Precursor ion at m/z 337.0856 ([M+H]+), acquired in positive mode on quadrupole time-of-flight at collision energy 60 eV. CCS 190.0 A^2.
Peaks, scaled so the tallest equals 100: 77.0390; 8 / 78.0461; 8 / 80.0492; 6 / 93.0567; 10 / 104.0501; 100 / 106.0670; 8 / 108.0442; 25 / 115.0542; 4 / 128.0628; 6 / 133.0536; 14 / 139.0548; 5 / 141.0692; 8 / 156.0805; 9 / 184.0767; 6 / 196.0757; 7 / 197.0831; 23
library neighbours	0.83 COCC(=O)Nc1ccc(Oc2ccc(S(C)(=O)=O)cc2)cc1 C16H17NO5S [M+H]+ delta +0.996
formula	C15H16N2O5S
smiles	S(N)(=O)(=O)c1ccc(Oc2ccc(NC(=O)COC)cc2)cc1
